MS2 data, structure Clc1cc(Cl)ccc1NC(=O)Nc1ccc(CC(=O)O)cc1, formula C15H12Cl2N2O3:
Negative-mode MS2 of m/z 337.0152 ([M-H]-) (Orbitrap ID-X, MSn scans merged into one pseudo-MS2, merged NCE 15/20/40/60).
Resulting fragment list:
293.025 : 4 <C14H11Cl2N2O->, 176.035 : 17 <C9H6NO3->, 159.972 : 56 <C6H4Cl2N->, 150.056 : 14 <C8H8NO2->, 132.045 : 100 <C8H6NO->, 123.996 : 7 <C6H3ClN->, 122.061 : 5 <C7H8NO->, 106.066 : 8 <C7H8N->, 41.998 : 27 <CNO->
